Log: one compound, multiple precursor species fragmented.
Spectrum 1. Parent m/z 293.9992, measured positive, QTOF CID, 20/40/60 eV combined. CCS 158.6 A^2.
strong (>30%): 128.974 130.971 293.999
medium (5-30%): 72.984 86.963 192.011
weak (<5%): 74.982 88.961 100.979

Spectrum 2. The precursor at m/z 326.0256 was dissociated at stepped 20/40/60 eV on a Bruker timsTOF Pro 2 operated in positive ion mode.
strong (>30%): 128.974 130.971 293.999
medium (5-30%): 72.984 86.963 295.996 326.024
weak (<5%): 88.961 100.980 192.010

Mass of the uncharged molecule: 325.0181 from 293.9992 as [M+H-CH3OH]+, 325.0183 from 326.0256 as [M+H]+.
FORMULA	C14H12ClNO4S
FRAGMENTS	from the [M+H]+ precursor, 293.999 C13H9ClNO3S+, 128.974 C5H2ClO2+, 100.980 C4H2ClO+, 72.984 C3H2Cl+
SMILES	COC(=O)c1c(NC(=O)c2ccoc2Cl)sc2c1CCC2
